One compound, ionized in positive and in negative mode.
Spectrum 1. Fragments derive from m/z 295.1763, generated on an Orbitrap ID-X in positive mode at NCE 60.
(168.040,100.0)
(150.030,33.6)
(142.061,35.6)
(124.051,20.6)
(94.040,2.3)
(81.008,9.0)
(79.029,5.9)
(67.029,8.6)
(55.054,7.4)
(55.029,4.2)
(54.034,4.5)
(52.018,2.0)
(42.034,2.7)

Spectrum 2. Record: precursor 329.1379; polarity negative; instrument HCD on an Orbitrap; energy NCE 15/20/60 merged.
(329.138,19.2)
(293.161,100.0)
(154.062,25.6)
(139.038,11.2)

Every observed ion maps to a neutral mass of 294.1690 from 295.1763 as [M+H]+; 294.1685 from 329.1379 as [M+Cl]-.
FORMULA	C14H22N4O3
FRAGMENTS	from the [M+H]+ precursor, 168.040 C6H6N3O3+; 150.030 C6H4N3O2+; 142.061 C5H8N3O2+; 124.051 C5H6N3O+; 55.054 C4H7+
SMILES	COC(=O)c1cc(NC(=O)NCC2(C(C)C)CC2)n(C)n1
